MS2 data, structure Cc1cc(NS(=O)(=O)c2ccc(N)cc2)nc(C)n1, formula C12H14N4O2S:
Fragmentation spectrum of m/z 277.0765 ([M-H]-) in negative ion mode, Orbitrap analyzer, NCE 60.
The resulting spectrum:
strong (>30%): 65.0139 106.0405 122.0717
medium (5-30%): 81.0453
